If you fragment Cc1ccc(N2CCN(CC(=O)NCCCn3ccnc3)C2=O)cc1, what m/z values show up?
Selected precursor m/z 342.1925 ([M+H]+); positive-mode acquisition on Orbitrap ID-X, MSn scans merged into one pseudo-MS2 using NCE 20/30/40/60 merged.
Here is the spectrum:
<56.0494, 47> <91.0541, 4> <117.0571, 3> <118.0649, 6> <132.0806, 4> <144.0806, 4> <161.1071, 2> <189.1021, 100> <274.1550, 65> <342.1922, 41>
